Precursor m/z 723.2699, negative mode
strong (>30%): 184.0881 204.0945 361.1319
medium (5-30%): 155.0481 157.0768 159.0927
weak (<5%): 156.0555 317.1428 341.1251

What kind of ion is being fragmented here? [2M-H]-
Anyone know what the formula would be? C17H19FN4O4
Putative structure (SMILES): CCCc1nc(C(=O)N2CCOC(C(=O)O)C2)nn1-c1ccccc1F
Instrument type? Bruker timsTOF Pro 2
CE: 60 eV
Collision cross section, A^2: 252.4
